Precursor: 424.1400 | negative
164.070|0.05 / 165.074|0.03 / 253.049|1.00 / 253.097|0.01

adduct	[M-H]-
formula	C23H23NO7
smiles	O(CC(=O)NC(CC(C)C)C(=O)O)c1cc(O)c2c(=O)cc(-c3ccccc3)oc2c1
instrument	Orbitrap ID-X
collision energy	30% (normalized)
